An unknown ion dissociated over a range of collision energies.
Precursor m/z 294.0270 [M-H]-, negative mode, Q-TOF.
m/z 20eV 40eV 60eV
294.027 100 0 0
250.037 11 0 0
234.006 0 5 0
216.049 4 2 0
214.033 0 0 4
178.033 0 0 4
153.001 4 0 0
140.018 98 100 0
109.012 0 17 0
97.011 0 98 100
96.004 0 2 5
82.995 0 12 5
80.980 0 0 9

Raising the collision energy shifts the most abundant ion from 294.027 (C13H12NO3S2-) to 97.011 (C5H5S-).
Fragments: 250.037 C12H12NOS2-; 140.018 C6H6NOS-; 109.012 C6H5S-; 97.011 C5H5S-; 82.995 C4H3S-
Formula: C13H13NO3S2
Smiles: Cc1cscc1C(=O)NC(CC(=O)O)c1cccs1
